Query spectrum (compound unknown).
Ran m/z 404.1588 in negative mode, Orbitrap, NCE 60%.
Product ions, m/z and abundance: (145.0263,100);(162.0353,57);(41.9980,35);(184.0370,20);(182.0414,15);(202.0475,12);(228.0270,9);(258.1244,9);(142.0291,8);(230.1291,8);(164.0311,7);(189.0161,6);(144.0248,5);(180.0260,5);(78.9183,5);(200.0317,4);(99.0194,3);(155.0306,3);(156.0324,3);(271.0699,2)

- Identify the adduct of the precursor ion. [M-H]-
- Neutral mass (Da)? 405.1664
- Elemental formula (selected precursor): C21H21F3N3O2-
- What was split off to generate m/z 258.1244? C7H5F3
- Identify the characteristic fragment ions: 41.9980 = cyanate
- So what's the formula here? C21H22F3N3O2
- Candidate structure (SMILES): O=C(CNC(=O)c1cccc(C(F)(F)F)c1)NC1CCN(Cc2ccccc2)C1
